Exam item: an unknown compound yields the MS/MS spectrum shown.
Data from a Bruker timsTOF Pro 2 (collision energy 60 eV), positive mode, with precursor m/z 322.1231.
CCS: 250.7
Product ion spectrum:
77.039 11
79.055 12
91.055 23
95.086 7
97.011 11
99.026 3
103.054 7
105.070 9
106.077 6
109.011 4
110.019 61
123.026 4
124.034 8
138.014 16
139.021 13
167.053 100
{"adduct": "[M+H]+", "formula": "C15H19N3O3S", "smiles": "CCCc1cc(C(=O)N2CCOCC2c2ncon2)sc1C"}
